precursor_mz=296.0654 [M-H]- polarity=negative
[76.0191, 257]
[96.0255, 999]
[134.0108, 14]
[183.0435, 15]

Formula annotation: C13H10F3N3O2. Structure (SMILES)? O=C(Nc1cccc(OCC(F)F)n1)c1ccncc1F. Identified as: N-[6-(2,2-difluoroethoxy)pyridin-2-yl]-3-fluoropyridine-4-carboxamide. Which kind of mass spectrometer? Bruker timsTOF Pro 2. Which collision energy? 40 eV. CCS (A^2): 163.1.
